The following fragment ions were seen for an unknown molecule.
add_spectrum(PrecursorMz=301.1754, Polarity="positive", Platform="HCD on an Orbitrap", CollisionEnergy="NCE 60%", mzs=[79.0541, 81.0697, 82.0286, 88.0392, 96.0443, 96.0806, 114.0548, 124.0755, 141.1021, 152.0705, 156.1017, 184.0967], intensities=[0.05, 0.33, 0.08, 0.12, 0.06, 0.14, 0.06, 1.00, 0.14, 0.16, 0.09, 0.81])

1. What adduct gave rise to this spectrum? [M+H]+
2. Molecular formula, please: C14H24N2O5
3. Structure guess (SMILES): COC(=O)C(CC1CCCNC1=O)NC(=O)OC(C)(C)C
